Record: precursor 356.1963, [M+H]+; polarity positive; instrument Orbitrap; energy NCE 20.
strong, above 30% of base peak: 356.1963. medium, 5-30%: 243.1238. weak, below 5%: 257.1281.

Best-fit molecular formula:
C20H25N3O3
Annotate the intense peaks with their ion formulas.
257.1281 C15H17N2O2+
What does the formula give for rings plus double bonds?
10
What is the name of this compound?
7-methoxy-4-methyl-2-[2-(pyrrolidine-1-carbonyl)morpholin-4-yl]quinoline
Structure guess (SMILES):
COc1ccc2c(C)cc(N3CCOC(C(=O)N4CCCC4)C3)nc2c1
